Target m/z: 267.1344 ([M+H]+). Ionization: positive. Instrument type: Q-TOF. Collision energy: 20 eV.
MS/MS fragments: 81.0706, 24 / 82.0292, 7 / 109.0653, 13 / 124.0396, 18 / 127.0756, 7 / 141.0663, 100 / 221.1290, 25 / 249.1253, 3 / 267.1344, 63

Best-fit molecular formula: C13H18N2O4
Groups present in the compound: carboxylic acid, amide
Translate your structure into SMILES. Cc1noc(C)c1C(=O)NC1CCC(C(=O)O)CC1
